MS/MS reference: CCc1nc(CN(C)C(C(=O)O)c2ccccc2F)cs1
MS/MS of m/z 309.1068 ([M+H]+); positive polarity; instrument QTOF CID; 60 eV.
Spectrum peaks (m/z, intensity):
#m/z|rel. int.|label
70.996|100|
77.039|3|C6H5+
97.045|7|C6H6F+
126.037|29|C6H8NS+
